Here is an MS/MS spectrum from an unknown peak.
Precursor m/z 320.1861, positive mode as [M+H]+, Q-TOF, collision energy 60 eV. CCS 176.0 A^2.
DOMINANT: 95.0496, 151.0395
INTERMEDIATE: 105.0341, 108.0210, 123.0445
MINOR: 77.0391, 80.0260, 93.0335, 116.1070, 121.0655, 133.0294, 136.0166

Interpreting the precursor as [M+H]+ gives M = 320.1861 - 1.0073, i.e. 319.1788 Da.
Taking C18H25NO4 from the 21 candidates at 10 ppm (+1.5 ppm error, RDBE 7).
What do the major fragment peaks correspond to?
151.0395 C8H7O3+, loss of C10H19NO
123.0445 C7H7O2+, loss of C11H19NO2
108.0210 C6H4O2+, loss of C12H22NO2
105.0341 C7H5O+, loss of C11H21NO3; benzoyl
95.0496 C6H7O+, loss of C12H19NO3
Identified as 4-[2-(cyclopropylmethoxy)-4-methoxybenzoyl]-5-methyl-1,4-oxazepane (C18H25NO4); SMILES: O=C(c1ccc(OC)cc1OCC1CC1)N1CCOCCC1C
